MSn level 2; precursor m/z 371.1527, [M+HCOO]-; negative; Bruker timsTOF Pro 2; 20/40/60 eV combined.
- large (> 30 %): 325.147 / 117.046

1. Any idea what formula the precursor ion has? C19H20FN4O3-
2. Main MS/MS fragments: 325.147 C18H18FN4O-, 117.046 C7H5N2-
3. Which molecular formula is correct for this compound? C18H19FN4O
4. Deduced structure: O=C(NCCCn1cnc2ccccc21)NCc1ccc(F)cc1
